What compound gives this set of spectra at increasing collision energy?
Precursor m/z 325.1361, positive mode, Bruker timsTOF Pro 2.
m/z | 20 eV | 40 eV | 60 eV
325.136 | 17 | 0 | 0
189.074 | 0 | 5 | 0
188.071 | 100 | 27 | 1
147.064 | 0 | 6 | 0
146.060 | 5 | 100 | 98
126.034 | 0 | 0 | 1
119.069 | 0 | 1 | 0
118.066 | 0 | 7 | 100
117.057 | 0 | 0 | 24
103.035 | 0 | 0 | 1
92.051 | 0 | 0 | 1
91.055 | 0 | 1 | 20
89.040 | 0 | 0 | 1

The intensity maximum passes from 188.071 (C11H10NO2+) at low energy to 118.066 (C8H8N+) at high energy.
- Adduct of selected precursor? [M+H]+
- Which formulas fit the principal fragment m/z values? 188.071 C11H10NO2+; 146.060 C9H8NO+; 118.066 C8H8N+; 117.057 C8H7N+; 91.055 C4H8FO+
- Which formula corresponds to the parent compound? C16H18F2N2O3
- Structure, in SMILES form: CC(=O)N1CCc2cc(C(=O)N3CC(F)(F)CC3CO)ccc21
